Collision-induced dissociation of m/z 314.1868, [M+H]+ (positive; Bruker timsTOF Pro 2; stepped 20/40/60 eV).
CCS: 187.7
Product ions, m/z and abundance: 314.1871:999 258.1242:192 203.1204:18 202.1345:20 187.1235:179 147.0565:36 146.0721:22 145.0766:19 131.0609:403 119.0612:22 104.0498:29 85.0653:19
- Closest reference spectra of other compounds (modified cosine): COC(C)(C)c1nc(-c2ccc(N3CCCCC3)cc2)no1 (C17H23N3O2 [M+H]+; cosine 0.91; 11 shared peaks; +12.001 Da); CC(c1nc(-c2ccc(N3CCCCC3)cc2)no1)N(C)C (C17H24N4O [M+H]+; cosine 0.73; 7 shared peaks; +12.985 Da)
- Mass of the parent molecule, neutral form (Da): 313.1790
- Neutral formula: C18H23N3O2
- Report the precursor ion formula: C18H24N3O2+
- Unsaturation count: 9
- Candidate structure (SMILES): c1cc(N2CCCCC2)ccc1-c1noc(C2CCCCO2)n1
- Which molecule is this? 1-{4-[5-(oxan-2-yl)-1,2,4-oxadiazol-3-yl]phenyl}piperidine
